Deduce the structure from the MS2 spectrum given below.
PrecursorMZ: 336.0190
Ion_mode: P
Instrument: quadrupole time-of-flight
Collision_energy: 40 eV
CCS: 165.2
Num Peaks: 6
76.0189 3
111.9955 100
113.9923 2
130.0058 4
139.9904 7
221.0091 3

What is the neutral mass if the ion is [M+H]+? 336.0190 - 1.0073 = 335.0117 Da.
100 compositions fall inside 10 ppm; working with C12H9ClF3N3OS (+3.1 ppm; RDBE 8).
Assigned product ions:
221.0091 C8H5ClF3N2+, loss of C4H5NOS
139.9904 C6H3ClNO+, loss of C6H7F3N2S
Hence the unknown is Cc1csc(N(CC(F)(F)F)C(=O)c2cc(Cl)ccn2)n1, corresponding to C12H9ClF3N3OS.
